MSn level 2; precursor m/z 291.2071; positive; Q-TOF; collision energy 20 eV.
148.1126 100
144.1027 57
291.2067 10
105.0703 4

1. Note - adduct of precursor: [M+H]+
2. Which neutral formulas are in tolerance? C17H26N2O2 (+1.4 ppm), C12H27ClN6 (+4.3 ppm), C16H31ClO2 (-4.9 ppm); 8 CHNOPSFCl formulas within 10 ppm
3. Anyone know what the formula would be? C17H26N2O2
4. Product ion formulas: 148.1126 C10H14N+; 144.1027 C7H14NO2+; 105.0703 C8H9+
5. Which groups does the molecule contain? amide; alcohol; secondary amine; benzene ring; piperidine
6. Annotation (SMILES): CC1(C(=O)N(CCO)CCc2ccccc2)CCCNC1
